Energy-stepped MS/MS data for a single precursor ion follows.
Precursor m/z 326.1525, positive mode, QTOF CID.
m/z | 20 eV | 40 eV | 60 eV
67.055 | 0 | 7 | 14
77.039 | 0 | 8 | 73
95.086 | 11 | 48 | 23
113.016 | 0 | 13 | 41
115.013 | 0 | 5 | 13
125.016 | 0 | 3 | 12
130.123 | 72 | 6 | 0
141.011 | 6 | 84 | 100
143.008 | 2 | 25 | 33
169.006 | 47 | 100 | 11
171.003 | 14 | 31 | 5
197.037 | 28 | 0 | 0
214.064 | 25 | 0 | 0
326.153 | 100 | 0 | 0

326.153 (C17H25ClNO3+) dominates at low energy and 141.011 (C7H6ClO+) at high energy.
Q: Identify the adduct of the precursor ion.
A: [M+H]+
Q: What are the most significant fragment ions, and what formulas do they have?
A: 214.064 C10H13ClNO2+, 197.037 C10H10ClO2+, 169.006 C8H6ClO2+, 141.011 C7H6ClO+, 130.123 C7H16NO+, 125.016 C7H6Cl+, 113.016 C6H6Cl+, 95.086 C7H11+
Q: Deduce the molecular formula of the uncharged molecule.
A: C17H24ClNO3
Q: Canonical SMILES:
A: CCOc1c(Cl)cccc1CC(=O)NC1CCC(CO)CC1
